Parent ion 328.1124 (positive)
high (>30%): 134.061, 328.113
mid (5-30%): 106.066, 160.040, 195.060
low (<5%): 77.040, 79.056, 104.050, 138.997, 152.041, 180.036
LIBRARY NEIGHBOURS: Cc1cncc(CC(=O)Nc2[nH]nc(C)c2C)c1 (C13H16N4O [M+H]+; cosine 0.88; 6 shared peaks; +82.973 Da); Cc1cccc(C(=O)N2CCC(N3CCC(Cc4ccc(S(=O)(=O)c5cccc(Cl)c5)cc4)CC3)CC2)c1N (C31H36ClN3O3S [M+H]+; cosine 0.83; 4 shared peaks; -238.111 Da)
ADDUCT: [M+H]+
FORMULA: C17H17N3O2S
FRAGMENTS: 195.060 C9H11N2OS+; 180.036 C8H8N2OS+; 160.040 C9H6NO2+; 138.997 C5H3N2OS+; 134.061 C8H8NO+; 106.066 C7H8N+
SMILES: Cc1ccc2oc(C(=O)Nc3nc4c(s3)CCC4(C)C)cc2n1
INSTRUMENT: Bruker timsTOF Pro 2
COLLISION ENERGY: stepped 20/40/60 eV
CCS: 185.8
